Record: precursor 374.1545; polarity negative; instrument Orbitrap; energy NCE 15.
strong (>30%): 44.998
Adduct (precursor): [M+HCOO]-. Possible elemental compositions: C18H23N3OS (+0.3 ppm), C10H19N9O4 (+0.9 ppm), C13H18F3N7 (-3.9 ppm); 18 CHNOPSFCl formulas within 5 ppm. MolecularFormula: C18H23N3OS. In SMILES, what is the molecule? O=C(NCc1ccccc1)NCC(c1ccsc1)N1CCCC1.
